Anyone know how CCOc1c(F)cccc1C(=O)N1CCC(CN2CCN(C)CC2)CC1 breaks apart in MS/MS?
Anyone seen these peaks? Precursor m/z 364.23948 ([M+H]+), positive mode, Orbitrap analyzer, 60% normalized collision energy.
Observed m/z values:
58.06486, 7 "C3H8N+"
83.02876, 4 "C5H4F+"
91.05386, 12 "C7H7+"
98.09593, 3 "C6H12N+"
109.04442, 7 "C7H6F+"
111.05998, 6 "C7H8F+"
139.01859, 100 "C7H4FO2+"
139.05496, 62 "C8H8FO+"
149.03936, 11 "C9H6FO+"
167.04993, 8 "C9H8FO2+"
203.09255, 6 "C12H13NO2+"
